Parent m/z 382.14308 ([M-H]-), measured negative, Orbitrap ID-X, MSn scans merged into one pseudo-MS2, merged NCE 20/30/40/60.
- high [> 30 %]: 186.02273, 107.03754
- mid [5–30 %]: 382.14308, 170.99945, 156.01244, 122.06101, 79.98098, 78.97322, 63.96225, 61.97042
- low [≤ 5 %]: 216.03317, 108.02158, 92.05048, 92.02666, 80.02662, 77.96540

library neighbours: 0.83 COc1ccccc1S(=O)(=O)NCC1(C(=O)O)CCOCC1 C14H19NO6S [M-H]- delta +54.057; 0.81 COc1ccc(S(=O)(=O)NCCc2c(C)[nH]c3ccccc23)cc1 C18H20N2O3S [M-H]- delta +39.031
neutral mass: 383.1515
formula: C17H25N3O5S
precursor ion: C17H24N3O5S-
fragments: 186.02273 C7H8NO3S-; 170.99945 C6H5NO3S-; 156.01244 C6H6NO2S-; 122.06101 C7H8NO-; 107.03754 C6H5NO-; 79.98098 H2NO2S-; 78.97322 HNO2S-; 61.97042 NOS-
name: Veralipride
smiles: C=CCN1CCCC1CNC(=O)c1cc(S(N)(=O)=O)cc(OC)c1OC
